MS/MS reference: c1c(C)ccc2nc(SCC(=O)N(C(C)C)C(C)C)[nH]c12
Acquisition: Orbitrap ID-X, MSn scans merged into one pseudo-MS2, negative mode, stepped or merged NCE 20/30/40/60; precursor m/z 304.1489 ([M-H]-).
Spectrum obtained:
strong (>30%): 131.0614 [C8H7N2-] 175.0333 [C9H7N2S-] 203.0280 [C10H7N2OS-]
medium (5-30%): 57.9756 148.0226 [C8H6NS-] 162.0253 [C8H6N2S-] 304.1479 [C16H22N3OS-]
weak (<5%): 41.0144 130.0536 [C8H6N2-] 174.0257 [C9H6N2S-]
